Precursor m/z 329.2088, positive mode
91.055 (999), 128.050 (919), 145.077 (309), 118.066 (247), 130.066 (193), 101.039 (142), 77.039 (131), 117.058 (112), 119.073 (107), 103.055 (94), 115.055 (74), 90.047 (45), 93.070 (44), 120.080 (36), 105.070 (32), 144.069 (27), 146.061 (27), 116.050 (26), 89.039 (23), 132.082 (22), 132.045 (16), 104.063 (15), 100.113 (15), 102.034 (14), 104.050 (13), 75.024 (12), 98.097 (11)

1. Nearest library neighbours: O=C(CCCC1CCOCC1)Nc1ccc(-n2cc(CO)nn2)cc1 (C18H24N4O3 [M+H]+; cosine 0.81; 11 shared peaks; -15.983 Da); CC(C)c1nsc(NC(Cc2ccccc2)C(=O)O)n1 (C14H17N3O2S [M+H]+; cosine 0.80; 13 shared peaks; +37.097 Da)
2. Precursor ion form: [M+H]+
3. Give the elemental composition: C17H24N6O
4. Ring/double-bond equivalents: 9
5. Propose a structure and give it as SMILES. CC1CCN(Cc2ccc(CNC(=O)Cn3cnnn3)cc2)CC1
6. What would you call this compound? N-({4-[(4-methylpiperidin-1-yl)methyl]phenyl}methyl)-2-(1H-1,2,3,4-tetrazol-1-yl)acetamide
7. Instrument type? Bruker timsTOF Pro 2
8. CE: 60 eV
9. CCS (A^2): 170.9
